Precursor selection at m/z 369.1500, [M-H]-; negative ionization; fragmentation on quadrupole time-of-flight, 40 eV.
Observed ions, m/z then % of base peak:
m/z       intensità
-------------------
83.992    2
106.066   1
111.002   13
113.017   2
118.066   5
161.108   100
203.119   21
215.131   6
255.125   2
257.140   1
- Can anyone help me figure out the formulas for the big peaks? 203.119 C12H15N2O-; 161.108 C10H13N2-; 118.066 C8H8N-
- What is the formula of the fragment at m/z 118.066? C8H8N-
- From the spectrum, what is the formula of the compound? C18H22N6OS
- Unsaturation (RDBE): 11
- What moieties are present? amide, aniline nitrogen, benzene ring, piperazine, imidazole
- Give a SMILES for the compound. Cc1cn2nc(NCCC(=O)N3CCN(c4ccccc4)CC3)sc2n1
